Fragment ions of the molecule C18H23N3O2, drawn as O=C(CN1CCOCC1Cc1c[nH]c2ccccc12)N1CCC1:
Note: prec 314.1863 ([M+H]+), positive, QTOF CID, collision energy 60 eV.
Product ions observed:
# high [>30%]
98.061 [C5H8NO+], 130.066 [C9H8N+]
# mid [5-30%]
86.061 [C4H8NO+], 144.082 [C10H10N+]
# low [<5%]
103.055, 128.063 [C10H8+], 129.071 [C10H9+]
